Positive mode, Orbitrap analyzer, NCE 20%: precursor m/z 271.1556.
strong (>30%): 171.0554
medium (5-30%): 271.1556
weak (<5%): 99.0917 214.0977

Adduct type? [M+H]+
Mass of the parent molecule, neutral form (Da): 270.1481
Based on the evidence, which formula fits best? C15H18N4O
Which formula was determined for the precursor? C15H19N4O+
Compound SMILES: CC1CN(C(=O)c2cnn(-c3ccccc3)c2)CCN1
